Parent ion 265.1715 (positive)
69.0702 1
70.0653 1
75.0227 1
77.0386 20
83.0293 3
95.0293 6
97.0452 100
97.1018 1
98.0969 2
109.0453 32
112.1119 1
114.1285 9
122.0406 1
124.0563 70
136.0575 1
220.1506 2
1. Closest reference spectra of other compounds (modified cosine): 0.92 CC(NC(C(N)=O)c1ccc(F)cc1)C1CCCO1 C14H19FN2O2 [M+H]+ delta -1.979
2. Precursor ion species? [M+H]+
3. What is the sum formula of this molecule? C15H21FN2O
4. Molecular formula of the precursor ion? C15H22FN2O+
5. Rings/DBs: 6
6. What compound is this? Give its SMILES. CC1CC(C)CN(C(C(N)=O)c2ccc(F)cc2)C1
7. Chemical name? 2-(3,5-dimethylpiperidin-1-yl)-2-(4-fluorophenyl)acetamide
8. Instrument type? Bruker timsTOF Pro 2
9. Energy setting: 60 eV
10. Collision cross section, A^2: 160.6
